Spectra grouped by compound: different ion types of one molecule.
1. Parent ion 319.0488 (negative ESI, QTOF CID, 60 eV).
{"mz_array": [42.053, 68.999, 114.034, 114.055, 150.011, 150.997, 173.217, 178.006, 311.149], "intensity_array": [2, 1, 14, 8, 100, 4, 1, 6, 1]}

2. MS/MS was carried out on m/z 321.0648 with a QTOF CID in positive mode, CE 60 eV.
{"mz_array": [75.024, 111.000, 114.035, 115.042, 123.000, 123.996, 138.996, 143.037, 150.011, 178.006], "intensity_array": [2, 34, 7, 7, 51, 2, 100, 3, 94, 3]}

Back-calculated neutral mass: 320.0561 from 319.0488 as [M-H]-; 320.0575 from 321.0648 as [M+H]+.
Formula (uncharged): C15H13ClN2O4. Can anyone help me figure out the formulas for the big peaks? from the [M+H]+ precursor, 150.011 C8H5ClN+, 115.042 C8H5N+, 114.035 C8H4N+, 111.000 C6H4Cl+. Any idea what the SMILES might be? O=C(O)C1CCN(C(=O)c2ncoc2-c2ccccc2Cl)C1.
